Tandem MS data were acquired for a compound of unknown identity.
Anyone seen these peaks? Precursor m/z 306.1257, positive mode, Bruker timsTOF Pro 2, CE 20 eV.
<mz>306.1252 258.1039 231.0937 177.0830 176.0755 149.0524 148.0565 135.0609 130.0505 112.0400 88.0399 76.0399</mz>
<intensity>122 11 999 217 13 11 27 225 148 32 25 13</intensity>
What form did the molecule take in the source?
[M+H]+
What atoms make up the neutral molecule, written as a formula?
C15H16FN3O3
Report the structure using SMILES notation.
O=C(CO)NCCc1nc(C2(c3ccccc3F)CC2)no1
